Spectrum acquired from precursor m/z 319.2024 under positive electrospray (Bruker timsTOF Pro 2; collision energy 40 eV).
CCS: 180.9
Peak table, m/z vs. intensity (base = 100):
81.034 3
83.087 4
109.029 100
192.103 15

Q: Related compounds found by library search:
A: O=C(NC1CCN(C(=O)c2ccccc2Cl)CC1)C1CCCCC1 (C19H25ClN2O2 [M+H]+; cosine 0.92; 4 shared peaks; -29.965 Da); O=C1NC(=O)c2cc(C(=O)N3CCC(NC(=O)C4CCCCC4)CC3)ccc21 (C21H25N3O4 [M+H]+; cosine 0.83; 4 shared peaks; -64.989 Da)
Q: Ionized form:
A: [M+H]+
Q: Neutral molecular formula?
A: C18H26N2O3
Q: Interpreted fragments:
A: 192.103 C11H14NO2+, 109.029 C6H5O2+, 83.087 C6H11+
Q: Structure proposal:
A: Cc1cc(C(=O)N2CCC(NC(=O)CC3CCCC3)CC2)co1
